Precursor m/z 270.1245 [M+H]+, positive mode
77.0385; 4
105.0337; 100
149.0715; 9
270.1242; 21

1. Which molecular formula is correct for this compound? C15H15N3O2
2. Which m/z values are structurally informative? 105.0337 = benzoyl, 77.0385 = phenyl
3. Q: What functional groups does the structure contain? amide, benzene ring, pyrrolidine
4. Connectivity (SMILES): Cc1noc(C23CC(CN2C(=O)c2ccccc2)C3)n1
5. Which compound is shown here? 2-benzoyl-1-(3-methyl-1,2,4-oxadiazol-5-yl)-2-azabicyclo[2.1.1]hexane
6. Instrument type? Bruker timsTOF Pro 2
7. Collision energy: 20 eV
8. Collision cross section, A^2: 158.0
